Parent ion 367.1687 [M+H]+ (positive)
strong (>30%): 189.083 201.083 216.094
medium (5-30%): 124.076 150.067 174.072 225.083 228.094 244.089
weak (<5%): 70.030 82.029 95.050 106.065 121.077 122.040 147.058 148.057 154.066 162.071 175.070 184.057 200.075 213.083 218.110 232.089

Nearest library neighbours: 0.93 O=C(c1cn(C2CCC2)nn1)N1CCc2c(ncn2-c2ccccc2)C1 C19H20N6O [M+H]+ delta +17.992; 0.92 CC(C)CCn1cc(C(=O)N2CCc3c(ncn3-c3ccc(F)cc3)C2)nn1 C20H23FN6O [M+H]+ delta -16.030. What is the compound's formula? C19H19FN6O. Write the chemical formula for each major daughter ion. 244.089 C13H11FN3O+; 228.094 C13H11FN3+; 216.094 C12H11FN3+; 201.083 C12H10FN2+; 200.075 C12H9FN2+; 189.083 C11H10FN2+; 174.072 C11H9FN+; 150.067 C7H8N3O+. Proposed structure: n1(-c2ccc(F)cc2)cnc2c1CCN(C(=O)c1cn(C3CCC3)nn1)C2. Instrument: Bruker timsTOF Pro 2. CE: 40 eV. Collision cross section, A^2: 195.9.
